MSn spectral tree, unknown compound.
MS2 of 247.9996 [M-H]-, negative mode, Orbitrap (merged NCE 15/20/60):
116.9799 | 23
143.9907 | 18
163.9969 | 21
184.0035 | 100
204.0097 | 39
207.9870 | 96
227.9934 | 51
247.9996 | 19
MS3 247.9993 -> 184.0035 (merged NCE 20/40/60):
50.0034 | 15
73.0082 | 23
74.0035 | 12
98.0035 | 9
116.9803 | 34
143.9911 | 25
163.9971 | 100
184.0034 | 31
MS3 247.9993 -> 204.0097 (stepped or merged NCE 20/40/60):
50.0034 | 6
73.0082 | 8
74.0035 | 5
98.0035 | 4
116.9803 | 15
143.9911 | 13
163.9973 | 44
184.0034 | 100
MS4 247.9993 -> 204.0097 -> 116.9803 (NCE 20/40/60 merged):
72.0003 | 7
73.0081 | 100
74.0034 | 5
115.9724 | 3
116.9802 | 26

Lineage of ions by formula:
C9H5F3NO2S- -(CHFO2)-> C8H4F2NS-
C9H5F3NO2S- -(CO2)-> C8H5F3NS- -(CH4F3N)-> C7HS-
formula: C9H6F3NO2S
name: 4-(2,2,2-trifluoroethyl)-4H-thieno[3,2-b]pyrrole-5-carboxylic acid
smiles: c12cc(C(=O)O)n(CC(F)(F)F)c1ccs2
